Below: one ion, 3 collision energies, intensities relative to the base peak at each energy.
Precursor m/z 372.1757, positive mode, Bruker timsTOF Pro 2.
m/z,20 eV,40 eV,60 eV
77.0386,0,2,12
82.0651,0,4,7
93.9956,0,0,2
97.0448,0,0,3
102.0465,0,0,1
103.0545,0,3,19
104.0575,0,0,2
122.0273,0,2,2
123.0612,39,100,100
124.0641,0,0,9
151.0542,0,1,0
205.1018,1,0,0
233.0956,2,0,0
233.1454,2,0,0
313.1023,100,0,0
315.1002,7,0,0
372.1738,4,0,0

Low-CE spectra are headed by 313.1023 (C14H18FN2O3S+); high-CE spectra are headed by 123.0612 (C8H8F+).
Selected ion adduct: [M+H]+. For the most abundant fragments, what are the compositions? 313.1023 C14H18FN2O3S+; 123.0612 C8H8F+; 103.0545 C8H7+; 77.0386 C6H5+. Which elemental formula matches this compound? C17H26FN3O3S. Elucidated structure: CCN(C)S(=O)(=O)N1CCC(C(=O)NCc2ccc(C)c(F)c2)CC1. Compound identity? 1-[ethyl(methyl)sulfamoyl]-N-[(3-fluoro-4-methylphenyl)methyl]piperidine-4-carboxamide.
